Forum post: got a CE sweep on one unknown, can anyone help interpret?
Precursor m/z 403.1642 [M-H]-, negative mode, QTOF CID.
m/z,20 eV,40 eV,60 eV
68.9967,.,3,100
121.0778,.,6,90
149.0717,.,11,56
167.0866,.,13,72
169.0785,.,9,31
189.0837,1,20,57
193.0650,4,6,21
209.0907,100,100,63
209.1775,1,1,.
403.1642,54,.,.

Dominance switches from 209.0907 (C8H12F3N2O-) to 68.9967 (CF3-) across the collision energy range.
FORMULA: C22H23F3N2O2
NAME: 1-(2-{[1,1'-biphenyl]-4-yl}acetyl)-N-(2,2,2-trifluoroethyl)piperidine-4-carboxamide
SMILES: O=C(NCC(F)(F)F)C1CCN(C(=O)Cc2ccc(-c3ccccc3)cc2)CC1
